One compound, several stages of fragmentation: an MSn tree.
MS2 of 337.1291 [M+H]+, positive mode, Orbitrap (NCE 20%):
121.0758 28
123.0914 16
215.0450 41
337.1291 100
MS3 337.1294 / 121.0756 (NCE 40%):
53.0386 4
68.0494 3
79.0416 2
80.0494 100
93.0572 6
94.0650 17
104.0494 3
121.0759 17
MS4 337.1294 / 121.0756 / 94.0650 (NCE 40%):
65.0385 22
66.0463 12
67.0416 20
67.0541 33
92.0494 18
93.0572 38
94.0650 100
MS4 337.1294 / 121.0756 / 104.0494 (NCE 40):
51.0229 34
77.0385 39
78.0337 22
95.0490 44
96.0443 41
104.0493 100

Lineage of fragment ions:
C18H17N4O3+, minus C11H8N2O3 gives C7H9N2+, minus CHN gives C6H8N+
C18H17N4O3+, minus C11H8N2O3 gives C7H9N2+, minus H3N gives C7H6N+
FORMULA	C18H16N4O3
SMILES	c1(C(=O)N(C)Cc2ccncc2)cn[nH]c1-c1ccc2c(c1)OCO2
